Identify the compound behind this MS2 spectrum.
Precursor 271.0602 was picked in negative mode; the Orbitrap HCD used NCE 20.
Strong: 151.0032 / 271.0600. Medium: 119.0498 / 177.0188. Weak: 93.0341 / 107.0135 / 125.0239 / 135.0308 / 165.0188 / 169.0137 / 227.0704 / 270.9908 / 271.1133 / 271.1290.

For [M-H]- the neutral molecule weighs 271.0602 + 1.0073 = 272.0675.
Against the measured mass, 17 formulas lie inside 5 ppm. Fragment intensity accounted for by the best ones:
C9H13N4O4P +0.1 ppm, 97%
C13H14F2O2S -2.9 ppm, 99%
C15H12O5 -3.7 ppm, 99%
Candidate C15H12O5 preferred (-3.7 ppm, RDBE 10); candidates such as C13H14F2O2S achieve the same coverage only with more heteroatom kinds.
Reading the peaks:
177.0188 C9H5O4-, loss of C6H6O
151.0032 C7H3O4-, loss of C8H8O
119.0498 C8H7O-, loss of C7H4O4
93.0341 C6H5O-, loss of C9H6O4
Result: naringenin | C15H12O5 | c1cc(O)ccc1C1CC(=O)c2c(O)cc(O)cc2O1
Assign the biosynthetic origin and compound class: Shikimates and Phenylpropanoids > Flavonoids
